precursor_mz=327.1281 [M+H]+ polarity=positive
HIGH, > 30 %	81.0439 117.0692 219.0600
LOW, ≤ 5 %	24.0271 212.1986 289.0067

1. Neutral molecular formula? C17H18N4OS
2. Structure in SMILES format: Cc1c(-c2ccccc2)[nH]c(SCCCc2cn[nH]c2)nc1=O
3. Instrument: Bruker timsTOF Pro 2
4. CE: 40 eV
5. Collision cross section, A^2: 248.8
